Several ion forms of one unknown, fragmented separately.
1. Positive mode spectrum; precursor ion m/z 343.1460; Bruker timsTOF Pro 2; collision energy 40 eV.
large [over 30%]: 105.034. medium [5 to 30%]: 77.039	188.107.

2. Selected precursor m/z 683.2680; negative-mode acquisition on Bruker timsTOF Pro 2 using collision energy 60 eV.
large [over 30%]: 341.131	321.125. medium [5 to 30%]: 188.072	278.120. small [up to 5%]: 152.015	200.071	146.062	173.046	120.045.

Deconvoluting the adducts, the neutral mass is 342.1387 from 343.1460 as [M+H]+; 342.1376 from 683.2680 as [2M-H]-.
1. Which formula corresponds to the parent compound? C19H19FN2O3
2. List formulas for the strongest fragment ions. from the [M+H]+ precursor, 188.107 C12H14NO+; 105.034 C7H5O+; 77.039 C6H5+
3. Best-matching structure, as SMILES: O=C(Nc1ccc(O)cc1F)C1CCCN(C(=O)c2ccccc2)C1
